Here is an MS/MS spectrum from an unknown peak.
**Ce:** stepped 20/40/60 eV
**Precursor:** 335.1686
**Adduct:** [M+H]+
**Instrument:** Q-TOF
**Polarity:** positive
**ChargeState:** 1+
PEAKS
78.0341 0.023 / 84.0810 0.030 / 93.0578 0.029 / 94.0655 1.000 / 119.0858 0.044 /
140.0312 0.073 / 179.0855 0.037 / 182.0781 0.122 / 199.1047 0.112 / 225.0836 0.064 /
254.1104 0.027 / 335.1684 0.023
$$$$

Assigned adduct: [M+H]+. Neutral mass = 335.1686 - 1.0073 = 334.1613 Da.
10 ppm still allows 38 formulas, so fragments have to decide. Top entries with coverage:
C12H26N6OS2 +1.1 ppm, 94%
C17H20F2N4O +2.4 ppm, 100%
C10H17F3N10 +7.0 ppm, 94%
We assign C17H20F2N4O, which fits the MS/MS peaks best (+2.4 ppm; RDBE = 9).
Can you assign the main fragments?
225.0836 C11H11F2N2O+, loss of C6H10N2
199.1047 C10H13F2N2+, loss of C7H8N2O
182.0781 C10H10F2N+, loss of C7H11N3O
140.0312 C7H4F2N+, loss of C10H17N3O
94.0655 C6H8N+, loss of C11H13F2N3O
Observed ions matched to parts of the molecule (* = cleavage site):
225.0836 *C(=O)NC1CCN(c2ccc(F)cc2F)C1
199.1047 *NC1CCN(c2ccc(F)cc2F)C1
182.0781 *C1CCN(c2ccc(F)cc2F)C1
94.0655 *Cc1ccn(C)c1
Formula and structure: C17H20F2N4O; Cn1ccc(CNC(=O)NC2CCN(c3ccc(F)cc3F)C2)c1
